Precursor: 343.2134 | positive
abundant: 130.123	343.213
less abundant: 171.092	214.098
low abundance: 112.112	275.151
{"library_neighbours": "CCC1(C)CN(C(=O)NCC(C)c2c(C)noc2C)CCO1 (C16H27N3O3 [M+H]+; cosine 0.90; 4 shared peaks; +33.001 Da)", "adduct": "[M+H]+", "neutral_mass": "342.2056", "formula": "C19H26N4O2", "groups": "urea, benzene ring, morpholine, pyrazole", "smiles": "CCC1(C)CN(C(=O)NCc2cccc(-c3cnn(C)c3)c2)CCO1", "name": "2-ethyl-2-methyl-N-{[3-(1-methyl-1H-pyrazol-4-yl)phenyl]methyl}morpholine-4-carboxamide", "instrument": "Bruker timsTOF Pro 2", "collision_energy": "20 eV", "ccs": "190.0"}
